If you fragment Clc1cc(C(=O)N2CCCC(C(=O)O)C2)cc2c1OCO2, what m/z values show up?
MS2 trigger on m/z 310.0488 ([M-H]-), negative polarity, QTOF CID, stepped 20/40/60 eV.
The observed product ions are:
266.0579 100 C13H13ClNO3-
310.0496 79 C14H13ClNO5-
124.9795 69 C6H2ClO-
154.9916 44 C7H4ClO2-
89.0020 17 C6HO-
Ion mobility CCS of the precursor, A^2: 179.4
